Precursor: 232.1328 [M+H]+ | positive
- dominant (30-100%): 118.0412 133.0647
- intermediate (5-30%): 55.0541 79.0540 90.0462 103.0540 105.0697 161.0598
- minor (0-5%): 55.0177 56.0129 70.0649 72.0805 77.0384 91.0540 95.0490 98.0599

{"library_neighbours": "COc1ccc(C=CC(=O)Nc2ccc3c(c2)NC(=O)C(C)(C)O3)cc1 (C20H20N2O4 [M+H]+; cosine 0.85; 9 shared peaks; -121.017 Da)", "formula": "C14H17NO2", "fragments": "161.0598 C10H9O2+; 133.0647 C9H9O+; 118.0412 C8H6O+; 105.0697 C8H9+; 103.0540 C8H7+; 90.0462 C7H6+; 79.0540 C6H7+; 55.0541 C4H7+", "neutral_losses": "C4H9N (pyrrolidine) to 161.0598", "np_class": "Alkaloids; Lysine alkaloids", "smiles": "COc1ccc(C=CC(=O)N2CCCC2)cc1", "name": "Piperlotine A", "reported_from": "Piper sarmentosum, Piper lolot", "instrument": "Orbitrap ID-X", "collision_energy": "60% (normalized)"}
